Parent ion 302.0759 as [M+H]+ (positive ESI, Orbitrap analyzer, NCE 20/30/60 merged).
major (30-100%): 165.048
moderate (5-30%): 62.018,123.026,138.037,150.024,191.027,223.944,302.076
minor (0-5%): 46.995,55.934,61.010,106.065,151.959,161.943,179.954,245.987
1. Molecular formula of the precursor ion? C15H13FN3OS+
2. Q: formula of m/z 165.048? C8H9N2S+
3. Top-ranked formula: C15H12FN3OS
4. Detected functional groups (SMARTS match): urea, benzene ring, thiazole, aryl fluoride
5. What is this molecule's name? 1-(4-fluorophenyl)-3-(6-methyl-1,3-benzothiazol-2-yl)urea
6. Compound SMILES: c1(C)ccc2nc(NC(=O)Nc3ccc(F)cc3)sc2c1
